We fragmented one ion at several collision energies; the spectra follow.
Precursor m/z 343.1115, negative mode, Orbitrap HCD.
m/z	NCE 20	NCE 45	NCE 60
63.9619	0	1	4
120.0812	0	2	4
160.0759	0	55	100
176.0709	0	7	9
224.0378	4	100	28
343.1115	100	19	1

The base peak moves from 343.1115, C18H19N2O3S-, at the lowest energy to 160.0759, C10H10NO-, at the highest.
Question: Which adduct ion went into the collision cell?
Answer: [M-H]-
Question: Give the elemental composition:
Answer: C18H20N2O3S
Question: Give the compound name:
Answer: N-(2,6-dimethylphenyl)-4-(5-oxo-3-pyrrolidinyl)benzenesulfonamide
Question: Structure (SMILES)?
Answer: Cc1cccc(C)c1NS(=O)(=O)c1ccc(C2CNC(=O)C2)cc1
